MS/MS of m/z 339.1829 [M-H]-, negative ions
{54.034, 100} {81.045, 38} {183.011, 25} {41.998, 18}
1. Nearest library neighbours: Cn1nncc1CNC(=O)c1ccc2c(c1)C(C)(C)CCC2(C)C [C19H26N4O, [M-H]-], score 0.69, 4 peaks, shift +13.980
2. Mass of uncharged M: 340.1899
3. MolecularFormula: C19H24N4O2
4. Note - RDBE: 10
5. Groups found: amide, benzene ring, pyrazole
6. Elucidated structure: CC(C)CC(=O)N1CCc2cc(CNC(=O)c3ccnn3C)ccc21
7. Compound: 1-METHYL-N-{[1-(3-METHYLBUTANOYL)-2,3-DIHYDRO-1H-INDOL-5-YL]METHYL}-1H-PYRAZOLE-5-CARBOXAMIDE
8. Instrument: Orbitrap ID-X
9. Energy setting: NCE 60%
